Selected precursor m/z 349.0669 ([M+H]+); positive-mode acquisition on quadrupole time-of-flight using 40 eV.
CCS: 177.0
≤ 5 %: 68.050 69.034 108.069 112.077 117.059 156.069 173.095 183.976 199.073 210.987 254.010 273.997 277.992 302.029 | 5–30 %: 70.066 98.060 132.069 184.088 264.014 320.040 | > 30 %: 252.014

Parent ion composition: C15H18BrN4O+. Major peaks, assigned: 264.014 C11H11BrN3+, 252.014 C10H11BrN3+, 98.060 C5H8NO+. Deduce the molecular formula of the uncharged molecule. C15H17BrN4O. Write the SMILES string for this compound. Cc1cc(NC(=O)C2CCNC2)n(-c2cccc(Br)c2)n1.
